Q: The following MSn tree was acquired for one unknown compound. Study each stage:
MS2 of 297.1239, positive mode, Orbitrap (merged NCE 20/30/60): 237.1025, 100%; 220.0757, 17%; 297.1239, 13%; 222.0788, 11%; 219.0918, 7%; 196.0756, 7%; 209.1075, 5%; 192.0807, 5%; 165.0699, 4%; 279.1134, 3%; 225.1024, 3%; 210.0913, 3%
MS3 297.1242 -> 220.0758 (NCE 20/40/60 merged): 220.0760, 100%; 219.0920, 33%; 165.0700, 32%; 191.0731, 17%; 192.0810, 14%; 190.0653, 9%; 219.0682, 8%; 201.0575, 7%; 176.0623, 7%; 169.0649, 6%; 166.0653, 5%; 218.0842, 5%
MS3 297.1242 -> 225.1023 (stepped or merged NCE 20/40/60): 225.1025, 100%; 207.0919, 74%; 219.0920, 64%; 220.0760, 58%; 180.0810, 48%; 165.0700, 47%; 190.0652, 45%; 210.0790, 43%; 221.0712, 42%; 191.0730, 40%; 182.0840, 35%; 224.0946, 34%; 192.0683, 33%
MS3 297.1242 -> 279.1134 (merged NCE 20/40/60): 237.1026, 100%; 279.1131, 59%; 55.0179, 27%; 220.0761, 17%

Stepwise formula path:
C17H17N2O3+ -(C2H7NO2)-> C15H10NO+
C17H17N2O3+ -(C3H4O2)-> C14H13N2O+
C17H17N2O3+ -(H2O)-> C17H15N2O2+
- Ionized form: [M+H]+
- Which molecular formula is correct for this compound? C17H16N2O3
- Name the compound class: Indolines
- In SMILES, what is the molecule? Cc1c[nH]c(C=C2C(=O)Nc3ccccc32)c1CCC(=O)O
